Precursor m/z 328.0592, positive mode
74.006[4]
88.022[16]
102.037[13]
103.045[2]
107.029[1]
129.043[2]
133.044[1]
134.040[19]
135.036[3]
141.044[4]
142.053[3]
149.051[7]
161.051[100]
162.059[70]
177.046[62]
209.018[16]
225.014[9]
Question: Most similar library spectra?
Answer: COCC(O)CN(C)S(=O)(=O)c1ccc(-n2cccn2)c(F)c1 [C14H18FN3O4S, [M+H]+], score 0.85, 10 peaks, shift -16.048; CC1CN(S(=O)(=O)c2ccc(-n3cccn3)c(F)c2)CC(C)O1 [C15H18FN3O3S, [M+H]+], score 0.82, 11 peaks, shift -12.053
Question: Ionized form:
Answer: [M+H]+
Question: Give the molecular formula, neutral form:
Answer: C13H14FN3O2S2
Question: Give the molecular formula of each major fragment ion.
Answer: 209.018 C9H6FN2OS+; 161.051 C9H6FN2+; 141.044 C9H5N2+; 102.037 C4H8NS+; 88.022 C3H6NS+
Question: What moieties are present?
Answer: sulfonamide, thioether, benzene ring, pyrazole, aryl fluoride
Question: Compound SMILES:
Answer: n1cccn1-c1ccc(S(=O)(=O)N2CCSCC2)cc1F
Question: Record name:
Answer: 4-[3-fluoro-4-(1H-pyrazol-1-yl)benzenesulfonyl]thiomorpholine
Question: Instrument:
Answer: Bruker timsTOF Pro 2
Question: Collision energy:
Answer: 40 eV
Question: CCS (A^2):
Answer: 177.3
